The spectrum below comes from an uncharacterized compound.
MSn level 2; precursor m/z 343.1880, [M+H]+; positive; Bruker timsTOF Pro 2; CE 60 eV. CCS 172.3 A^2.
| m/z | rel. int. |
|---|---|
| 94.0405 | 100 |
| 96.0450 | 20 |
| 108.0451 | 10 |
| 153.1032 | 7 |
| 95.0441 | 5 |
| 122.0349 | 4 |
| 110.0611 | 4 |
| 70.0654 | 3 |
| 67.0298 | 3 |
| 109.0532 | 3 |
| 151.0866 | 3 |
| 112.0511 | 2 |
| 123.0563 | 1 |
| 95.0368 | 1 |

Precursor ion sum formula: C17H23N6O2+
Propose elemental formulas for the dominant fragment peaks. 153.1032 C8H13N2O+, 122.0349 C5H4N3O+, 110.0611 C6H8NO+, 108.0451 C6H6NO+, 96.0450 C5H6NO+, 94.0405 C4H4N3+, 70.0654 C4H8N+
Are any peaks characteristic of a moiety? 70.0654 = pyrrolinium (proline/pyrrolidine immonium)
Identify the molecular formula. C17H22N6O2
SMILES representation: CN(C)Cc1cc(OC2CCN(C(=O)c3nccnc3N)C2)ccn1
